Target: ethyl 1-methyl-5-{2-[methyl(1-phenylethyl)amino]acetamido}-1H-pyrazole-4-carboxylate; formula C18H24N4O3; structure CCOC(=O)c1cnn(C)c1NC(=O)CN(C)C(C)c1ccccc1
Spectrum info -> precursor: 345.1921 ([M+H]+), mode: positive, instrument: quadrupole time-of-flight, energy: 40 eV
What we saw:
dominant [30-100%]: [105.070 [C8H9+]]
intermediate [5-30%]: [77.039 [C6H5+], 79.054 [C6H7+], 103.055 [C8H7+], 124.051 [C5H6N3O+], 142.062 [C5H8N3O2+], 152.046 [C6H6N3O2+], 170.093 [C7H12N3O2+], 195.088 [C8H11N4O2+]]
minor [0-5%]: [98.071 [C4H8N3+], 126.067 [C5H8N3O+]]
CCS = 182.5
